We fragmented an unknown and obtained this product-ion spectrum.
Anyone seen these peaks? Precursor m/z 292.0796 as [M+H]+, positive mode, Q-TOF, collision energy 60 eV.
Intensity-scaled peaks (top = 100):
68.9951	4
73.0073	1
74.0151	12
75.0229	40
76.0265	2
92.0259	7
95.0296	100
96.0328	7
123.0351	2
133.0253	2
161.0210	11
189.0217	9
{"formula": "C12H12F3NO4", "smiles": "CC(C(=O)O)N(C)C(=O)c1cccc(OC(F)(F)F)c1"}
